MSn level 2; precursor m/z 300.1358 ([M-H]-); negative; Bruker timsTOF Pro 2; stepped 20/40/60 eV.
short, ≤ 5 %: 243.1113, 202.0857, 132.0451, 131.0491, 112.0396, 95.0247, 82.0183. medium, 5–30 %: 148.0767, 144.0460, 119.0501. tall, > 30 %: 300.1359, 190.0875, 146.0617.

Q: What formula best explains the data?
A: C16H19N3O3
Q: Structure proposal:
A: Cc1noc(CCCC(=O)N2CCc3ccc(O)cc3C2)n1
